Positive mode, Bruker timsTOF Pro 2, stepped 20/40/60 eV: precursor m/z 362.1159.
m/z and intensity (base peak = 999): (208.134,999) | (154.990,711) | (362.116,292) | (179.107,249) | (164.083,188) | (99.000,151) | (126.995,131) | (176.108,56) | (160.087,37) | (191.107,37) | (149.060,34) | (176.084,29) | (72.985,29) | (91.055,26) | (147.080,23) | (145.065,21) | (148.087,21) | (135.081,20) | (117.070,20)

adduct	[M+H]+
neutral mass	361.1081
precursor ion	C19H21ClNO4+
formula	C19H20ClNO4
groups	amide, phenol, methoxy, benzene ring, aryl chloride
smiles	COc1cc2c(cc1OC)CCN(C(=O)c1cc(Cl)ccc1O)CC2
